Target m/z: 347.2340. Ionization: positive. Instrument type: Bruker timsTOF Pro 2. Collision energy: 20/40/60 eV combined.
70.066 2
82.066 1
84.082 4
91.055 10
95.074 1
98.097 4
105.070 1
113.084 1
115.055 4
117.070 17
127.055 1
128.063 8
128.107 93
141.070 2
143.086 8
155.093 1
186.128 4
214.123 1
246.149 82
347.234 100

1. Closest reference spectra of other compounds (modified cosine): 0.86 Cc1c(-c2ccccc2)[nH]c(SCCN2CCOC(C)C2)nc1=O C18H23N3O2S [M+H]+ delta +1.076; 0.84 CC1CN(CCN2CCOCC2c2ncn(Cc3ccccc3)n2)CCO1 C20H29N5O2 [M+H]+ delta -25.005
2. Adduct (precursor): [M+H]+
3. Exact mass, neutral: 346.2256
4. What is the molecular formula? C20H30N2O3
5. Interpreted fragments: 246.149 C15H20NO2+, 143.086 C11H11+, 128.107 C7H14NO+, 128.063 C10H8+, 117.070 C9H9+, 115.055 C9H7+, 98.097 C6H12N+, 91.055 C7H7+
6. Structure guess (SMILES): C1CN(CCN2CC(C(=O)OC)CC(c3ccccc3)C2)CC(C)O1
7. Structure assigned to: methyl 1-[2-(2-methylmorpholin-4-yl)ethyl]-5-phenylpiperidine-3-carboxylate
